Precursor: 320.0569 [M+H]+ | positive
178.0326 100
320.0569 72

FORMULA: C13H12F3NO3S
FRAGMENTS: 178.0326 C9H8NOS+
GROUPS: ester; thiophene; trifluoromethyl
SMILES: C(F)(F)(F)CCOC(=O)Cc1nc(-c2cccs2)oc1C
INSTRUMENT: Bruker timsTOF Pro 2
COLLISION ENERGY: 20 eV
CCS: 168.2
